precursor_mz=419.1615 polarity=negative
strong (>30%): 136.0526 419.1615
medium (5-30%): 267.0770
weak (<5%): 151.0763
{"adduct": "[M-H]-", "neutral_mass": "420.1685", "candidate_formulas": "C14H28ClF3N6OS (+0.4 ppm), C24H24N2O5 (+0.6 ppm), C12H27F2N6O6P (-2.4 ppm), C25H20N6O (-2.6 ppm), C22H29O6P (-3.3 ppm); 85 CHNOPSFCl formulas within 5 ppm", "formula": "C24H24N2O5", "precursor_ion": "C24H23N2O5-", "groups": "amide, methoxy, benzene ring, furan", "smiles": "COc1ccc(CC(=O)Nc2ccc3c(c2)CN(C(=O)c2ccco2)CC3)cc1OC", "instrument": "Orbitrap ID-X", "collision_energy": "NCE 20"}
